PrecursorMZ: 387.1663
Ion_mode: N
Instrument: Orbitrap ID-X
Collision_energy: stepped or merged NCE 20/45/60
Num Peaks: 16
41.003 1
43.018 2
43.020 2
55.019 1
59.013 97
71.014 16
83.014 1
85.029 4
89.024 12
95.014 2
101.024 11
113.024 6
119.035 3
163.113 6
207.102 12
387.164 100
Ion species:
[M-H]-
Neutral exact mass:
388.1733
Formula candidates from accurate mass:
C18H28O9 (+0.6 ppm), C19H32O4S2 (-1.6 ppm), C18H27F2N2O3P (+2.2 ppm), C12H29N4O8P (+3.3 ppm), C10H26F2N10S2 (-4.0 ppm); 50 CHNOPSFCl formulas within 5 ppm
What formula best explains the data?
C18H28O9
Biosynthesis-based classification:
Fatty acids / Fatty acyl glycosides / Fatty acyl glycosides of mono- and disaccharides
Compound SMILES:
O=C(O)CC1CCC(=O)C1CC=CCCOC1OC(CO)C(O)C(O)C1O
